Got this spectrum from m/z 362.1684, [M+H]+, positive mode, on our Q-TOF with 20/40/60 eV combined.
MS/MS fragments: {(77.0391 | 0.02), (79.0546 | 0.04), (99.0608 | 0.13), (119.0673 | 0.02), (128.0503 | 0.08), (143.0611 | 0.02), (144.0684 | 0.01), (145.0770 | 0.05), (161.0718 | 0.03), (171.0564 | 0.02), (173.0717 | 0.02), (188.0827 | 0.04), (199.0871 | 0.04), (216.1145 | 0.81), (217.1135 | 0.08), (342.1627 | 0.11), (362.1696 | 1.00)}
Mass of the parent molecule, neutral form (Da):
361.1602
What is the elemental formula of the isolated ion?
C19H22F2N3O2+
Interpreted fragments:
342.1627 C19H21FN3O2+, 199.0871 C12H11N2O+, 128.0503 C6H7FNO+, 99.0608 C6H8F+, 79.0546 C6H7+
Label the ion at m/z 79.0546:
C6H7+
Annotated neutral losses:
FH (hydrogen fluoride) to 342.1627
Neutral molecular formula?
C19H21F2N3O2
Note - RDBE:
10
What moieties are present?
amide; benzene ring; pyridine
SMILES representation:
c1(C(=O)NCC)cc(NC(=O)C2CCC(F)(F)CC2)nc2ccccc12
